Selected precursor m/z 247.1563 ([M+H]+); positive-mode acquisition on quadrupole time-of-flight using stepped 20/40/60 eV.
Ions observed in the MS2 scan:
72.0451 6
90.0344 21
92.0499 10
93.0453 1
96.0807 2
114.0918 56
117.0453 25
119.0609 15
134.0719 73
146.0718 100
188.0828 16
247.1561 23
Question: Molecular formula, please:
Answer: C13H18N4O
Question: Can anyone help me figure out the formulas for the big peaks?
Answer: 188.0828 C10H10N3O+, 146.0718 C8H8N3+, 134.0719 C7H8N3+, 119.0609 C7H7N2+, 117.0453 C7H5N2+, 114.0918 C6H12NO+, 92.0499 C6H6N+, 90.0344 C6H4N+
Question: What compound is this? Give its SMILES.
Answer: C(=O)(CCNc1nc(C)ccc1C#N)NCCC
Question: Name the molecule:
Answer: 3-[(3-cyano-6-methylpyridin-2-yl)amino]-N-propylpropanamide
